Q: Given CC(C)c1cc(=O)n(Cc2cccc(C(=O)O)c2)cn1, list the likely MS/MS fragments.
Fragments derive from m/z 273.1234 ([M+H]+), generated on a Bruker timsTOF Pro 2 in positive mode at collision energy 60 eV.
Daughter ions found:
77.0397 : 100 [C6H5+]; 79.0553 : 23 [C6H7+]; 89.0394 : 31 [C7H5+]; 91.0552 : 20 [C7H7+]; 105.0339 : 2 [C7H5O+]; 106.0658 : 2; 107.0500 : 37 [C7H7O+]; 117.0344 : 6 [C8H5O+]; 133.0296 : 4 [C8H5O2+]; 135.0454 : 59 [C8H7O2+]
